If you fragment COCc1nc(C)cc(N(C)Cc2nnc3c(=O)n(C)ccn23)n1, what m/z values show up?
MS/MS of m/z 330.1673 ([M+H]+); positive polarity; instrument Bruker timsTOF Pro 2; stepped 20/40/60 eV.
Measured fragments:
idx	peak_mz	INTENSITY	Ion
1	80.0502	0.04
2	94.0404	0.03
3	107.0607	0.10	C6H7N2+
4	121.0765	0.02	C7H9N2+
5	147.0799	0.03
6	148.0873	0.13	C8H10N3+
7	152.0950	0.03	C6H10N5+
8	163.0619	0.21	C7H7N4O+
9	180.1138	0.46	C9H14N3O+
10	191.0932	0.02
11	205.1091	0.02
12	330.1683	1.00	C15H20N7O2+
